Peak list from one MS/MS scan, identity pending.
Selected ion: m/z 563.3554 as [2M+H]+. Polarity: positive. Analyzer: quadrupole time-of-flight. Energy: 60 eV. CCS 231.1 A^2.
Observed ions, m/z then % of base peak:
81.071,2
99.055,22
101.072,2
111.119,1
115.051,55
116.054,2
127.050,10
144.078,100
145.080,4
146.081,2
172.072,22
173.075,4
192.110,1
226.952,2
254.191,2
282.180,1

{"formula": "C14H23N3O3", "smiles": "CC1CCCC(NC(=O)C(=O)N2CCNC(=O)C2)CC1"}
